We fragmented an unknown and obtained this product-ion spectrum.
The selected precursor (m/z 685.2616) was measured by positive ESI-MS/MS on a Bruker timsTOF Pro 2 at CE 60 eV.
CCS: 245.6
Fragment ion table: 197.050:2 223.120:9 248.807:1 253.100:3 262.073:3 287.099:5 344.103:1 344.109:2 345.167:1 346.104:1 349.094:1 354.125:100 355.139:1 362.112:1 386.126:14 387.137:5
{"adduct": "[2M+Na]+", "neutral_mass": "331.1354", "precursor_ion": "C34H42N6NaO4S2+", "fragments": "253.100 C12H17N2O2S+", "formula": "C17H21N3O2S", "rdbe": "9", "groups": "aniline nitrogen; sulfonamide; benzene ring; pyridine", "smiles": "CN(C)S(=O)(=O)c1ccc2c(c1)N(Cc1ccccn1)CCC2"}
